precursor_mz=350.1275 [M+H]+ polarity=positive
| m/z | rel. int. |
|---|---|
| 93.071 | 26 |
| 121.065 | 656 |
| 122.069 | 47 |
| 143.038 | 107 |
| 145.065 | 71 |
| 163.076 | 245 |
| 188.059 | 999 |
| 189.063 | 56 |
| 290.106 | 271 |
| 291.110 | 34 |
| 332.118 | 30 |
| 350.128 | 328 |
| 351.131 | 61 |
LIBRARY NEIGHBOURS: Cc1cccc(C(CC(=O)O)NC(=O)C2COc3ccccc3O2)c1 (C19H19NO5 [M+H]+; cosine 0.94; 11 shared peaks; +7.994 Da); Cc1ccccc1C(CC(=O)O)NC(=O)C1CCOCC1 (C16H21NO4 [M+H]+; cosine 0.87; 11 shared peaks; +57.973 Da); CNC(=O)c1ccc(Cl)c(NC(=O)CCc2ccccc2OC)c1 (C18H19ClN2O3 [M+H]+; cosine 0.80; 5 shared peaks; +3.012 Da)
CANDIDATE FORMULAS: C17H20ClN3O3 (+2.6 ppm), C16H25Cl2NO3 (-2.7 ppm), C12H26ClFNO5P (-5.4 ppm); 81 CHNOPSFCl formulas within 10 ppm
FORMULA: C17H20ClN3O3
SMILES: Cc1ccccc1C(CC(=O)O)NC(=O)Cn1nc(C)c(Cl)c1C
INSTRUMENT: Bruker timsTOF Pro 2
COLLISION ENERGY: 20 eV
CCS: 185.7
